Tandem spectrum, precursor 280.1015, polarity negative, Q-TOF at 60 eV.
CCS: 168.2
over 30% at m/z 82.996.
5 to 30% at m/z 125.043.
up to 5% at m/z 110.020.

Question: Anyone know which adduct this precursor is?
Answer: [M-H]-
Question: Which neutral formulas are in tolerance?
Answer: C14H19NO3S (+0.8 ppm), C7H19N7OS2 (-1.7 ppm), C14H17ClFN3 (-2.6 ppm), C15H12FN5 (+3.9 ppm), C7H16FN7O2S (+6.2 ppm); 22 CHNOPSFCl formulas within 10 ppm
Question: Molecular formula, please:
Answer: C14H19NO3S
Question: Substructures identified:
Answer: carboxylic acid, amide, piperidine, thiophene
Question: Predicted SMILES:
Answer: CC(C)c1ccsc1C(=O)N1CCCC(C(=O)O)C1
